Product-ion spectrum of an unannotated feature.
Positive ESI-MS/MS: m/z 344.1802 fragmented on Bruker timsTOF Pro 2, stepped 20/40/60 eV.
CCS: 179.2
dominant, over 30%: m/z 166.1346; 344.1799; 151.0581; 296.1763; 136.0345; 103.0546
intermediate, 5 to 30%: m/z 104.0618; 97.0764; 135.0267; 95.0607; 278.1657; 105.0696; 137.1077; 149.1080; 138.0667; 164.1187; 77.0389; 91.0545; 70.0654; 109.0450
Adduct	[M+H]+
Formula	C19H25N3OS
Smiles	CSCC(C(=O)N1CCCC(c2cc(C)[nH]n2)C1)c1ccccc1
